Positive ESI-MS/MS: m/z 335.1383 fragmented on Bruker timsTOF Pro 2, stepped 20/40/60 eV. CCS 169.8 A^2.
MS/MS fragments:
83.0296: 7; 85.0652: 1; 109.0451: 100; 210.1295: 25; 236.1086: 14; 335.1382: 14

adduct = [M+H]+
formula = C15H18F4N2O2
precursor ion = C15H19F4N2O2+
fragments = 236.1086 C13H15FNO2+, 109.0451 C7H6F+
diagnostic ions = 109.0451 = fluorobenzyl
smiles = O=C(NCC(F)(F)F)N(Cc1cccc(F)c1)CC1CCCO1
